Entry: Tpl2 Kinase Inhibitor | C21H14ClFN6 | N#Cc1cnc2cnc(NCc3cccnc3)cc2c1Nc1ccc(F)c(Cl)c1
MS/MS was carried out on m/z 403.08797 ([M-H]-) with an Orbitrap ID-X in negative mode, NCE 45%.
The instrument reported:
248.04927,5 274.05240,4[C15H5FN5-] 275.05991,4 283.01816,2[C14H5ClFN4-] 310.02875,100[C15H6ClFN5-] 311.03665,23
